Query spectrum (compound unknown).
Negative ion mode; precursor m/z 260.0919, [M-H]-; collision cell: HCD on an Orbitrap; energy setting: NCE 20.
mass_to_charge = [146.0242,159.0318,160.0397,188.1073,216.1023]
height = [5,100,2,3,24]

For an [M-H]- ion, the uncharged species has mass 260.0919 + 1.0073 = 261.0992 Da.
My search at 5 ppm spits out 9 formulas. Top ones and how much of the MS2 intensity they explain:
C8H16N5O3P +0.4 ppm, 76%
C7H12FN7O3 +2.3 ppm, 80%
C12H17F2NOS -2.7 ppm, 2%
C14H15NO4 -3.6 ppm, 100%
C6H17ClFN5O3 -4.7 ppm, 23%
Fragment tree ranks C14H15NO4 first (-3.6 ppm, RDBE 8).
Proposed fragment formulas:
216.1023 C13H14NO2-, loss of carbon dioxide (CO2)
188.1073 C12H14NO-, loss of C2O3
159.0318 C9H5NO2-, loss of C5H9O2
146.0242 C8H4NO2-, loss of C6H10O2
Candidate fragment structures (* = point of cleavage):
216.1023 *C(CCCC)N1C(=O)c2ccccc2C1=O
159.0318 *C(*)N1C(=O)c2ccccc2C1=O
146.0242 *N1C(=O)c2ccccc2C1=O
Result: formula C14H15NO4, SMILES CCCCC(C(=O)O)N1C(=O)c2ccccc2C1=O
